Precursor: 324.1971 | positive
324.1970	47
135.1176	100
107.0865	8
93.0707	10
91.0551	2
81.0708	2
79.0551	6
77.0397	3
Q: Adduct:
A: [M+H]+
Q: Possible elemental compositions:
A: C14H25N7S (+1.9 ppm), C13H27ClFN5O (+3.1 ppm), C21H25NO2 (+4.0 ppm), C18H29NO2S (-6.4 ppm), C14H22FN7O (+8.8 ppm); 20 CHNOPSFCl formulas within 10 ppm
Q: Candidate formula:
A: C21H25NO2
Q: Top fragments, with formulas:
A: 135.1176 C10H15+; 107.0865 C8H11+; 93.0707 C7H9+; 79.0551 C6H7+; 77.0397 C6H5+
Q: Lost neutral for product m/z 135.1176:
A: C11H11NO2
Q: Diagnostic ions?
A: 77.0397 = phenyl
Q: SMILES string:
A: O=C(CCc1cc2ccccc2o1)NC12CC3CC(CC(C3)C1)C2
Q: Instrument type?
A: Bruker timsTOF Pro 2
Q: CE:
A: stepped 20/40/60 eV
Q: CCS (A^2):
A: 178.8
